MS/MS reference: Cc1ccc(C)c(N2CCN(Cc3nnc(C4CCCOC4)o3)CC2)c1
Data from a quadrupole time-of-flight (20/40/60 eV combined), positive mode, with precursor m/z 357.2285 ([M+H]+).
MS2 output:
High, above 30% of base peak: [203.1555 [C13H19N2+], 357.2288 [C20H29N4O2+]]
Mid, 5-30%: [160.1128 [C11H14N+], 188.1316 [C12H16N2+], 145.0893 [C10H11N+], 132.0815 [C9H10N+]]
Low, below 5%: [144.0818 [C10H10N+], 70.0662 [C4H8N+]]
